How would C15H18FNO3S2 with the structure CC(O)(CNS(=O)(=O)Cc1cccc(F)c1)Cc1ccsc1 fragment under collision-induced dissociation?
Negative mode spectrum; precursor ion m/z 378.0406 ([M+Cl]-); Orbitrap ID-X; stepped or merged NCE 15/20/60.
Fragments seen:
63.9618 38
64.9696 3
78.9727 4
109.0452 30
173.0069 11
188.0177 9
244.0439 3
342.0637 100
